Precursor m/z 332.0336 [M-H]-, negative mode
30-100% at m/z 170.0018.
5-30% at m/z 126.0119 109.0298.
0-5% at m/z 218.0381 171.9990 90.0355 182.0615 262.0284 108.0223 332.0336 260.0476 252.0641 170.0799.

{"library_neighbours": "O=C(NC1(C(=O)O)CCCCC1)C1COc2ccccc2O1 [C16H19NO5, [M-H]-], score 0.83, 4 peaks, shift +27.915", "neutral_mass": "333.0404", "formula": "C16H12ClNO5", "groups": "carboxylic acid; amide; benzene ring; aryl chloride", "smiles": "O=C(O)c1cc(Cl)cc(NC(=O)C2COc3ccccc3O2)c1", "instrument": "Bruker timsTOF Pro 2", "collision_energy": "20/40/60 eV combined", "ccs": "172.4"}
